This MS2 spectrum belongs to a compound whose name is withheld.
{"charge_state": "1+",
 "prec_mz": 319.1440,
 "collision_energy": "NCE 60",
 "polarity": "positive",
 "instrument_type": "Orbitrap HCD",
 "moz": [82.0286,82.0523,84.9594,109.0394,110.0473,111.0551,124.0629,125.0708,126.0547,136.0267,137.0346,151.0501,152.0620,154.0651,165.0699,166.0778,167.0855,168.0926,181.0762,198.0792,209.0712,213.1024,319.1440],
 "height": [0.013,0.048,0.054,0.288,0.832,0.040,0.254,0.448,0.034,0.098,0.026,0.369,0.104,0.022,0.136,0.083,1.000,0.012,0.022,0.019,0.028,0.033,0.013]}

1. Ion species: [M+H]+
2. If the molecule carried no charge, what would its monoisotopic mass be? 318.1368
3. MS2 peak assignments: 167.0855 C13H11+, 165.0699 C13H9+, 151.0501 C7H7N2O2+, 136.0267 C6H4N2O2+, 125.0708 C6H9N2O+, 124.0629 C6H8N2O+, 110.0473 C5H6N2O+, 109.0394 C5H5N2O+
4. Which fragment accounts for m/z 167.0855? C13H11+
5. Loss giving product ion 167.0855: C7H8N2O2
6. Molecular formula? C20H18N2O2
7. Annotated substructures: amide; methoxy; benzene ring; pyridine
8. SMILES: COc1ccc(NC(=O)C(c2ccccc2)c2ccccc2)cn1
